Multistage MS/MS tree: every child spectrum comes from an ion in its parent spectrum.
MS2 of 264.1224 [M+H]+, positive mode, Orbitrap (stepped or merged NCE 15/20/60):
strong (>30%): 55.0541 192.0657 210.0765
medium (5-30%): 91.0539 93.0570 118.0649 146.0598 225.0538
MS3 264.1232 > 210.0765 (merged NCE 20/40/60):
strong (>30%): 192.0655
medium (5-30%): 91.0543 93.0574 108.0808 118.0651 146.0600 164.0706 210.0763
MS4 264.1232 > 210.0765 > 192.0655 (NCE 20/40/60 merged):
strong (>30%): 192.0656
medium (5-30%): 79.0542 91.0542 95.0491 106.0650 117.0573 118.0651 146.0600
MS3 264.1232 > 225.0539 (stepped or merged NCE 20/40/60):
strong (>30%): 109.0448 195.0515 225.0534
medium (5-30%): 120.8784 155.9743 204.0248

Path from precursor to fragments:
C14H18NO4+ -(C4H6)-> C10H12NO4+ -(H2O)-> C10H10NO3+
C14H18NO4+ -(H9NO)-> C14H9O3+
What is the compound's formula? C14H17NO4. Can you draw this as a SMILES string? Cc1ccc(C(=O)O)cc1NC(=O)COCC1CC1.
